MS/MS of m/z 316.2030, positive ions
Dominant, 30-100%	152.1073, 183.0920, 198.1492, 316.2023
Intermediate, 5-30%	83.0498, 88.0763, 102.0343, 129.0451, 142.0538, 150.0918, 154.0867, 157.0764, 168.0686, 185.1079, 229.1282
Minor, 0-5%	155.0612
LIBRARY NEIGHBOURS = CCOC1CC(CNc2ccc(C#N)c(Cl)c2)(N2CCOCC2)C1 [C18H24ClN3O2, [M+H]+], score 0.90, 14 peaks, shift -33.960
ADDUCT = [M+H]+
NEUTRAL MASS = 315.1947
FORMULA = C18H25N3O2
FRAGMENTS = 198.1492 C11H20NO2+, 183.0920 C12H11N2+, 168.0686 C11H8N2+, 152.1073 C9H14NO+, 88.0763 C4H10NO+
SMILES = C(Nc1ccc(C#N)cc1)C1(N2CCOCC2)CC(OCC)C1
INSTRUMENT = Bruker timsTOF Pro 2
COLLISION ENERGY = 20/40/60 eV combined
CCS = 183.3
